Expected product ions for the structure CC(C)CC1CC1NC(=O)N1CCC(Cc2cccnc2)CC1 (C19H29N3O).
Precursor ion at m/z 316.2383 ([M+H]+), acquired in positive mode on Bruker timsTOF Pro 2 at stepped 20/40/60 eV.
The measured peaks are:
MZ <- c(92.050, 118.066, 130.066, 132.082, 146.097, 160.113, 203.119, 316.238)
height <- c(19, 7, 6, 8, 9, 6, 100, 7)
ion <- c("C6H6N+", "C8H8N+", "C9H8N+", "C9H10N+", "C10H12N+", "C11H14N+", "C12H15N2O+", "C19H30N3O+")
CCS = 182.6
